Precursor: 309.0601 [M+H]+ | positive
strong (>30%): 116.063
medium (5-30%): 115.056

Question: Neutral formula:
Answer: C14H17BrN2O
Question: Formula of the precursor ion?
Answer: C14H18BrN2O+
Question: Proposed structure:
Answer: NC1CCN(C(=O)C2(c3cccc(Br)c3)CC2)C1
Question: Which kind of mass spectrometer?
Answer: Bruker timsTOF Pro 2
Question: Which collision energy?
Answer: 40 eV
Question: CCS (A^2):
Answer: 162.1
